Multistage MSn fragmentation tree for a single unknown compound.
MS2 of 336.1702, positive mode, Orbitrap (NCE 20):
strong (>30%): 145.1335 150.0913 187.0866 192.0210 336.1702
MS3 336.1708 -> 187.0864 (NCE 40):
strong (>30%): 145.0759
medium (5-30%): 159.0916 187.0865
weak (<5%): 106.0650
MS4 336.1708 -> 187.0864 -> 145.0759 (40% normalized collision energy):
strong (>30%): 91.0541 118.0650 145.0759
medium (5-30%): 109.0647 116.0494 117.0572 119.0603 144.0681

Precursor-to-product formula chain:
C20H22N3O2+ -(C9H11NO)-> C11H11N2O+ -(C2H2O)-> C9H9N2+
Question: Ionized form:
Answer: [M+H]+
Question: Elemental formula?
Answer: C20H21N3O2
Question: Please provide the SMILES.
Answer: c1cc(N2CC(c3nc4ccc(C)cc4[nH]3)CC2=O)ccc1OCC
